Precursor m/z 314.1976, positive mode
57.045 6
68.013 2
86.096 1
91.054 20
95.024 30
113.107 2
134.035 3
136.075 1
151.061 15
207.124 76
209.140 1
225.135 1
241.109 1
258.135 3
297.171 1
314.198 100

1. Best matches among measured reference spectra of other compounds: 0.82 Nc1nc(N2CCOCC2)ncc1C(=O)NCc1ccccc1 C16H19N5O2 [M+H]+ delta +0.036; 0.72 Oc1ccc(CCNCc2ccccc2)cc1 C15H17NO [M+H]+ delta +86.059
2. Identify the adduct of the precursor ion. [M+H]+
3. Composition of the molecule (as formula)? C17H23N5O
4. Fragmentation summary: 207.124 C10H15N4O+; 151.061 C6H7N4O+; 91.054 C7H7+
5. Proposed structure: CCCCN(C)c1ncc(C(=O)NCc2ccccc2)c(N)n1
6. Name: 4-AMINO-N-BENZYL-2-[BUTYL(METHYL)AMINO]PYRIMIDINE-5-CARBOXAMIDE
7. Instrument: Orbitrap ID-X
8. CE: NCE 20/45/60 merged
